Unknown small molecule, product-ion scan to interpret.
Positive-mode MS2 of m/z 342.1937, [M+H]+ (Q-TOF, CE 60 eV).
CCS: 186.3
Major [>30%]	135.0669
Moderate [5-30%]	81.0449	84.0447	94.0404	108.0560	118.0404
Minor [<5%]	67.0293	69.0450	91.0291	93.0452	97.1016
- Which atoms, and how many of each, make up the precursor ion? C18H24N5O2+
- State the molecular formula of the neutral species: C18H23N5O2
- Unsaturation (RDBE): 10
- Which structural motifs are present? amide, lactam, pyrazole, pyrimidine
- Output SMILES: c1(NC(=O)C2CC(=O)N(C3CCCCCC3)C2)ccnc2ccnn12
